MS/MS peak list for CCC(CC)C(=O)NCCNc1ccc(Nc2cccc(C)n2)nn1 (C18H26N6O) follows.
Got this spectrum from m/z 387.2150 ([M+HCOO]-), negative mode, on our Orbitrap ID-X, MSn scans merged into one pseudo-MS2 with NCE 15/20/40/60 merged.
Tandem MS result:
44.998:100 107.061:3 114.092:2 171.079:2 200.093:7 341.208:47
